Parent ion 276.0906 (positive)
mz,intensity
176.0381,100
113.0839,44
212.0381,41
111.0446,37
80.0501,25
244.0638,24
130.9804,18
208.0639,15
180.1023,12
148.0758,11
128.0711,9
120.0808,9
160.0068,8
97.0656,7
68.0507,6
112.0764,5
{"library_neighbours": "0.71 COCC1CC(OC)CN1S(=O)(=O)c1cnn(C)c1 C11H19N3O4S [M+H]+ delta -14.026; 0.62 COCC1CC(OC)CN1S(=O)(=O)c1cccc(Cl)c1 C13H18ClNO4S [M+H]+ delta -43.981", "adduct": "[M+H]+", "formula": "C11H17NO5S", "fragments": "244.0638 C10H14NO4S+; 212.0381 C9H10NO3S+; 208.0639 C7H14NO4S+; 176.0381 C6H10NO3S+; 130.9804 C4H3O3S+; 113.0839 C6H11NO+; 111.0446 C6H7O2+; 80.0501 C5H6N+", "rdbe": "4", "smiles": "C1C(OC)CC(COC)N1S(=O)(=O)c1ccco1", "instrument": "Bruker timsTOF Pro 2", "collision_energy": "20 eV", "ccs": "149.6"}
